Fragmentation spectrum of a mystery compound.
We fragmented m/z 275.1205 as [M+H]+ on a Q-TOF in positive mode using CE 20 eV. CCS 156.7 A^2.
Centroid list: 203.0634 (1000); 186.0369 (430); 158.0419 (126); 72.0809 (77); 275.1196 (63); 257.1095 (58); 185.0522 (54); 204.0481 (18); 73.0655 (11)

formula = C12H16F2N2O3
smiles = CC(C)(CO)NC(=O)c1cccc(OCC(F)F)n1
